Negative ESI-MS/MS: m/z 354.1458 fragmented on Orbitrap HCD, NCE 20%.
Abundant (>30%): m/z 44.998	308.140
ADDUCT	[M+HCOO]-
FORMULA	C18H19N3O2
RDBE	11
GROUPS	methoxy, benzene ring
SMILES	COc1ccc(CCNc2cnc3ccccc3n2)cc1OC
